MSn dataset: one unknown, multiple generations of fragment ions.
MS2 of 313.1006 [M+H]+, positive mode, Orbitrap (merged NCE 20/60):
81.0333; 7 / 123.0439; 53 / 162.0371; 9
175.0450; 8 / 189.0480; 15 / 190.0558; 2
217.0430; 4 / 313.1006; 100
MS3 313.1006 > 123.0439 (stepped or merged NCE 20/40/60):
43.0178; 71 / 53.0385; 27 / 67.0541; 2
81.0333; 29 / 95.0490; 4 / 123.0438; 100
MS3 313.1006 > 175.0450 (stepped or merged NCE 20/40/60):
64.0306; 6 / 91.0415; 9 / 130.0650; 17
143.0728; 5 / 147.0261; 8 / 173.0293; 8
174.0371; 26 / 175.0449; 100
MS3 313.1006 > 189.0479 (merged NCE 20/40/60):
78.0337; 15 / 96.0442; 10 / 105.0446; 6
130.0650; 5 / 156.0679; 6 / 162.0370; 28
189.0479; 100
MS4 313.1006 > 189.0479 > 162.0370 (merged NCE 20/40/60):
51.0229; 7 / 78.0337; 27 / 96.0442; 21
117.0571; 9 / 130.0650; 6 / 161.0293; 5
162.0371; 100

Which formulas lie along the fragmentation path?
C17H17N2O2S+ -(C10H10N2S)-> C7H7O2+
C17H17N2O2S+ -(C7H8NO2)-> C10H9NS+
C17H17N2O2S+ -(C7H8O2)-> C10H9N2S+ -(CHN)-> C9H8NS+
State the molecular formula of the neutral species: C17H16N2O2S. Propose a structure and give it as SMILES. c1(C(=O)NCc2ccnc(-c3ccsc3)c2)cc(C)oc1C.
